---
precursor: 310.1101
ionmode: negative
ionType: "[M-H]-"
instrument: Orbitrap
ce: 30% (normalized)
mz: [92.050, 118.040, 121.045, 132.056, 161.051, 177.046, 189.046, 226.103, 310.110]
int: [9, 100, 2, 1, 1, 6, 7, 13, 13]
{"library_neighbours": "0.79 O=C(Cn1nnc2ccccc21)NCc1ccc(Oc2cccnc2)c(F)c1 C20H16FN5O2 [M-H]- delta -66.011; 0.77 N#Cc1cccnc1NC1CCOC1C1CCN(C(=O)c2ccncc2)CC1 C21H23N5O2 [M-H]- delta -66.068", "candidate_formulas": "C8H18FN7O3S (-0.7 ppm), C12H19F2NO6 (-2.1 ppm), C16H14FN5O (-2.8 ppm), C10H19ClF5N3 (-4.5 ppm), C18H18ClN3 (-5.0 ppm); 19 CHNOPSFCl formulas within 5 ppm", "formula": "C16H14FN5O", "fragments": "118.040 C6H4N3-", "rdbe": "12", "smiles": "CC(=NNC(=O)Cn1nc2ccccc2n1)c1ccc(F)cc1"}
